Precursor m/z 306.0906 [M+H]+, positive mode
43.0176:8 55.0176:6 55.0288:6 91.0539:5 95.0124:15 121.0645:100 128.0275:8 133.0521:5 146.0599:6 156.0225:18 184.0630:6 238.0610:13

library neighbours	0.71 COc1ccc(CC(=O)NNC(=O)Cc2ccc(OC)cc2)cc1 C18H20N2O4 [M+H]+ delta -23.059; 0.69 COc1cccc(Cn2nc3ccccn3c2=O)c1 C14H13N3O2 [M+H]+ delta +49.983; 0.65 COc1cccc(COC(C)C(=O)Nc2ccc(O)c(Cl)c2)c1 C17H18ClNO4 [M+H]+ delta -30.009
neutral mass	305.0834
formula	C14H15N3O3S
fragments	156.0225 C5H6N3OS+, 128.0275 C4H6N3S+, 121.0645 C8H9O+
smiles	COc1ccc(Cc2n[nH]c(SCC(C)=O)nc2=O)cc1
instrument	Orbitrap ID-X
collision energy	60% (normalized)
